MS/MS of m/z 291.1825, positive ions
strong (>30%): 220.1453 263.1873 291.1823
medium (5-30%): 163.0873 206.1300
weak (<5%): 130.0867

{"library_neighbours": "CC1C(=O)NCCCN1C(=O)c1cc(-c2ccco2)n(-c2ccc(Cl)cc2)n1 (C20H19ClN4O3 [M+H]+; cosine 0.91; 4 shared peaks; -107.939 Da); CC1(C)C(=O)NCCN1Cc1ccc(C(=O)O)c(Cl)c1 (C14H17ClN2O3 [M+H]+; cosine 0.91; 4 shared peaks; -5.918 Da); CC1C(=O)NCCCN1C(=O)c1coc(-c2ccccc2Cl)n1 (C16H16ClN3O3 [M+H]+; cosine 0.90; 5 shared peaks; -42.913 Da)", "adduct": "[M+H]+", "candidate_formulas": "C12H23FN4O3 (-0.7 ppm), C14H27ClN2O2 (-3.0 ppm), C15H22N4O2 (+3.3 ppm), C15H30OS2 (+4.9 ppm), C10H23ClN8 (+6.2 ppm); 12 CHNOPSFCl formulas within 10 ppm", "formula": "C15H22N4O2", "rdbe": "7", "smiles": "C1CNC(=O)C(C)N(C(=O)c2ccn(C3CCCC3)n2)C1", "instrument": "Bruker timsTOF Pro 2", "collision_energy": "20 eV", "ccs": "167.4"}
